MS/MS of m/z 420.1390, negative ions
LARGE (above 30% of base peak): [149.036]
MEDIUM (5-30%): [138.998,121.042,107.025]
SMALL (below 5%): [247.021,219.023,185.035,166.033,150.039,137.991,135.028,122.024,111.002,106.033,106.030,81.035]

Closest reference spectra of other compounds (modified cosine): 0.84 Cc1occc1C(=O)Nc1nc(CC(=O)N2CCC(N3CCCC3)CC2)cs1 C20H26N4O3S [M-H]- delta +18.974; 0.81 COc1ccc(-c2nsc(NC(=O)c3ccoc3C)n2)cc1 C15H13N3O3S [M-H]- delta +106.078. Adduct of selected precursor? [M-H]-. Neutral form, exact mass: 421.1460. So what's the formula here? C23H23N3O3S. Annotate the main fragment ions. 219.023 C10H7N2O2S-, 138.998 C5H3N2OS-, 111.002 C4H3N2S-. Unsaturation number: 14. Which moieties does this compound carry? amide, benzene ring, pyrrolidine, furan, thiazole. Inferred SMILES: Cc1occc1C(=O)Nc1nc(CC(=O)N2CCCC2C=Cc2ccccc2)cs1. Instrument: Bruker timsTOF Pro 2. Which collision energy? 60 eV. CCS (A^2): 203.7.
